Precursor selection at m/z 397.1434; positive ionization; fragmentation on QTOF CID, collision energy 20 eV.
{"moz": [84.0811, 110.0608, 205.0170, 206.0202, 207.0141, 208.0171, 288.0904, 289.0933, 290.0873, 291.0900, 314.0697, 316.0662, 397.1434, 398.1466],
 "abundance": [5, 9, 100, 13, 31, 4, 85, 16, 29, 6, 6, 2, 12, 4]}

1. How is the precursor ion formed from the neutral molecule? [M+H]+
2. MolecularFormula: C21H21ClN4O2
3. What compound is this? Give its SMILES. Cc1ccc(OC2CCN(C(=O)c3c[nH]nc3-c3ccccc3Cl)CC2)nc1
